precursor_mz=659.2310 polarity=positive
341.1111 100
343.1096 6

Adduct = [2M+Na]+
Neutral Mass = 318.1214
Formula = C14H20F2N2O2S
Rdbe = 5
Instrument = Bruker timsTOF Pro 2
Collision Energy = stepped 20/40/60 eV
Ccs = 243.8
